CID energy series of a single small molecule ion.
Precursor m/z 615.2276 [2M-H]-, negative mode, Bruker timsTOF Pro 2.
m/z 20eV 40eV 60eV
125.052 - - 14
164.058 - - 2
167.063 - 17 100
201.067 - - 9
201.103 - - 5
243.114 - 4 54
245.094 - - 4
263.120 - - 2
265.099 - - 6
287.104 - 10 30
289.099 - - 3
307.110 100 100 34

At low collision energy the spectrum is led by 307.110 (C15H16FN2O4-); at high energy, 167.063 (C8H8FN2O-) takes over.
- Which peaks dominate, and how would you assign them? 307.110 C15H16FN2O4-; 243.114 C14H15N2O2-; 167.063 C8H8FN2O-; 125.052 C6H6FN2-
- Assigned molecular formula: C15H17FN2O4
- Translate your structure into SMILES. CC(=O)Nc1ccc(F)c(NC(=O)C2CCC(C(=O)O)C2)c1
